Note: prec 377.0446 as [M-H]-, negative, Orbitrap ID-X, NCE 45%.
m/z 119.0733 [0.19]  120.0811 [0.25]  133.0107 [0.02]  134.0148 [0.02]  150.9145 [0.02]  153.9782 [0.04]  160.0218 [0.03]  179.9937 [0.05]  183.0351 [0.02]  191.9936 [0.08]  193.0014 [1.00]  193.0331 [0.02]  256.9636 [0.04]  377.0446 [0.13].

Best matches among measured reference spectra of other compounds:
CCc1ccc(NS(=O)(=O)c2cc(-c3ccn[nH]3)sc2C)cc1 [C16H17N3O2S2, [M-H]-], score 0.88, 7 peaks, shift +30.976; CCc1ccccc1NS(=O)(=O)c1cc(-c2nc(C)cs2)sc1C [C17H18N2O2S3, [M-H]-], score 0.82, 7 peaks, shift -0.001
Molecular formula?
C17H18N2O2S3
Loss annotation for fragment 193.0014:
C8H10NO2S
Compound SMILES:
c1(S(=O)(=O)Nc2cc(C)cc(C)c2)cc(-c2nc(C)cs2)sc1C
Title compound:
N-(3,5-dimethylphenyl)-2-methyl-5-(4-methyl-1,3-thiazol-2-yl)thiophene-3-sulfonamide
